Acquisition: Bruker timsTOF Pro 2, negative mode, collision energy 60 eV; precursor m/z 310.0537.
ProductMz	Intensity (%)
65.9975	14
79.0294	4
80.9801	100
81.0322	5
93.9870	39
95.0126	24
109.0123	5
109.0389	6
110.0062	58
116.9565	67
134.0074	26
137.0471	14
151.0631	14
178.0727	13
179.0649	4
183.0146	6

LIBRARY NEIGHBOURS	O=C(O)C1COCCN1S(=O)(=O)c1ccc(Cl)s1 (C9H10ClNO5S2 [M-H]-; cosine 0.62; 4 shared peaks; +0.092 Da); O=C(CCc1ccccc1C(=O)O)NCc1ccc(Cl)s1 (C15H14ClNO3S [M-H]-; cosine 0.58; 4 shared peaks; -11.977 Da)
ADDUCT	[M-H]-
FORMULA	C12H14ClN5OS
PRECURSOR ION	C12H13ClN5OS-
SMILES	C1CN(C(=O)c2c[nH]nn2)CCN1Cc1ccc(Cl)s1
NAME	1-[(5-chlorothiophen-2-yl)methyl]-4-(1H-1,2,3-triazole-4-carbonyl)piperazine
